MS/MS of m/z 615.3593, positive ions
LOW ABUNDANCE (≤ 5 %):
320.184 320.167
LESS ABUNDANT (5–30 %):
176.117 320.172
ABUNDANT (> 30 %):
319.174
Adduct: [2M+Na]+
Formula: C14H24N4O3
Fragments: 319.174 C14H24N4NaO3+; 176.117 C8H15N3Na+
Smiles: CCC(C)n1nc(NC(=O)NC2(CO)CCOC2)cc1C
Instrument: Bruker timsTOF Pro 2
Collision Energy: 20/40/60 eV combined
Ccs: 263.1
